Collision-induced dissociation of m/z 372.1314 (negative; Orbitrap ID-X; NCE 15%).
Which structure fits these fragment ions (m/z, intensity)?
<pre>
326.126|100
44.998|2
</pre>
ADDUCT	[M+HCOO]-
FORMULA	C16H17N5O3
SMILES	Cn1nc(-c2cccnc2)cc1CNC(=O)CN1C(=O)CCC1=O
